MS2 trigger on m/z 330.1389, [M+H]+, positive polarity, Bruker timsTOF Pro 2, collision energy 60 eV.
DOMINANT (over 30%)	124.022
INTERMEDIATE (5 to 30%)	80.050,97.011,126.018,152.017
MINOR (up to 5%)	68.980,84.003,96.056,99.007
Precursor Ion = C16H20N5OS+
Fragments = 152.017 C7H6NOS+; 124.022 C6H6NS+; 80.050 C5H6N+
Formula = C16H19N5OS
Rdbe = 10
Smiles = s1c(C(=O)N2CCC(Nc3cccnn3)CC2)cnc1C1CC1
